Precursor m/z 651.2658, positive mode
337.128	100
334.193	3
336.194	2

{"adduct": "[2M+Na]+", "formula": "C16H18N4O3", "instrument": "Bruker timsTOF Pro 2", "collision_energy": "60 eV", "ccs": "239.8"}
